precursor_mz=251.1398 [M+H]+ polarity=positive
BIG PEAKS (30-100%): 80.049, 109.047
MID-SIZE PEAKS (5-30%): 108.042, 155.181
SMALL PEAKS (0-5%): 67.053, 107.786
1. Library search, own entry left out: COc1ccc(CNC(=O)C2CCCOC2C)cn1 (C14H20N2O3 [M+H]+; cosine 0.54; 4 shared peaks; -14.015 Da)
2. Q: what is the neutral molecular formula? C13H18N2O3
3. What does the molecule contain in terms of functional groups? amide; methoxy; pyridine
4. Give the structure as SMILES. c1cc(C)[nH]c(=O)c1C(=O)N(CCOC)C1CC1
5. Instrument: Bruker timsTOF Pro 2
6. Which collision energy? 60 eV
